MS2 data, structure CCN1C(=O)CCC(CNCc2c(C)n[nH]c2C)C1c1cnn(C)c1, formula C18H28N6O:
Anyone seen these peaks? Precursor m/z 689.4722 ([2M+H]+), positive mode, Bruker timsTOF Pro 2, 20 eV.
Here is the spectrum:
|Product m/z|abundance|ion|
|---|---|---|
|109.077|0.08|C6H9N2+|
|138.103|0.02|C7H12N3+|
|208.145|0.03|C11H18N3O+|
|237.171|0.12|C12H21N4O+|
|345.240|1.00|C18H29N6O+|
|689.474|0.07||
CCS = 267.2
